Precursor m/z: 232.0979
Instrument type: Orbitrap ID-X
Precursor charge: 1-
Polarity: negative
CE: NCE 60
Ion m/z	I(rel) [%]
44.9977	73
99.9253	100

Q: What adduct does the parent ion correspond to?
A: [M-H]-
Q: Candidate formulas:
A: C13H15NO3 (-0.1 ppm), C8H16ClN5O (+3.6 ppm), C10H16FNO4 (-5.0 ppm); 6 CHNOPSFCl formulas within 5 ppm
Q: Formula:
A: C13H15NO3
Q: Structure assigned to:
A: 1-(3,4-dimethylphenyl)-2-oxopyrrolidine-3-carboxylic acid
Q: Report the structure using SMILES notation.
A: Cc1ccc(N2CCC(C(=O)O)C2=O)cc1C
